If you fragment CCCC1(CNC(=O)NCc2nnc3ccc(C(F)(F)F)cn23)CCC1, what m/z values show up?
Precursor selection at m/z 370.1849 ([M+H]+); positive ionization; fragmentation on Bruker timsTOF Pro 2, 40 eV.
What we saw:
HIGH (>30%): 243.049 [C9H6F3N4O+] / 200.044 [C8H5F3N3+] / 188.044 [C7H5F3N3+]
MID (5-30%): 163.048 / 370.186 [C17H23F3N5O+]
LOW (<5%): 217.070 [C8H8F3N4+] / 342.154 [C15H19F3N5O+]
